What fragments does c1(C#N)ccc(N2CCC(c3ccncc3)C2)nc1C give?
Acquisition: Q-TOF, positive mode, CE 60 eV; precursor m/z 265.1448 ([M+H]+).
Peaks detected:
77.0396,24 C6H5+; 79.0425,21 C5H5N+; 80.0503,19 C5H6N+; 90.0346,37 C6H4N+; 91.0547,22 C7H7+; 92.0504,21 C6H6N+; 93.0580,64 C6H7N+; 103.0547,12 C8H7+; 104.0504,30 C7H6N+; 105.0549,16; 106.0657,26 C7H8N+; 117.0453,46 C7H5N2+; 117.0580,36 C8H7N+; 118.0659,100 C8H8N+; 120.0815,83 C8H10N+; 132.0823,10 C9H10N+
